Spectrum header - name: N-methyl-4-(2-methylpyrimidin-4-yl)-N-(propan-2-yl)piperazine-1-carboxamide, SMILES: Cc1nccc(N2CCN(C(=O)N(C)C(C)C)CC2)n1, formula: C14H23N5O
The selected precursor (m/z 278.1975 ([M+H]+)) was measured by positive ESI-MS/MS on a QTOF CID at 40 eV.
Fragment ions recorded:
m=95.061;h=23 "C5H7N2+"
m=100.076;h=14 "C5H10NO+"
m=109.076;h=29 "C6H9N2+"
m=110.073;h=21 "C5H8N3+"
m=136.087;h=100 "C7H10N3+"
m=169.134;h=14 "C9H17N2O+"
m=179.130;h=52 "C9H15N4+"
m=205.109;h=50 "C10H13N4O+"
